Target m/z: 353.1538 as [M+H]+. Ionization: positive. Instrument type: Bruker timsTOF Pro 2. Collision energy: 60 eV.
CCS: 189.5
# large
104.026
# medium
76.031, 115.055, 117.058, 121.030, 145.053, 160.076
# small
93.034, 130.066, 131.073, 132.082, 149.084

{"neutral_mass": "352.1457", "formula": "C17H24N2O4S", "precursor_ion": "C17H25N2O4S+", "fragments": "117.058 C8H7N+, 104.026 C7H4O+, 76.031 C6H4+", "smiles": "C1CCC(CN(CC)C(=O)c2ccc(S(=O)(=O)NC3CC3)cc2)O1"}
